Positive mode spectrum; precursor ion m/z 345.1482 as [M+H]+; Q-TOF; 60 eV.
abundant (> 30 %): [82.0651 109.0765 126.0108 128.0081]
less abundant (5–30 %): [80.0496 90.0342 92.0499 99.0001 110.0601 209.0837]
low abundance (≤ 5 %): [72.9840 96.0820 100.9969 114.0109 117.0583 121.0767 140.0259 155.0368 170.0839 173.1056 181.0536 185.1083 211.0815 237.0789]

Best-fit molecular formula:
C18H21ClN4O
Top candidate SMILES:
Cc1ccnc(NC(=O)C2CCN(Cc3ccncc3Cl)CC2)c1
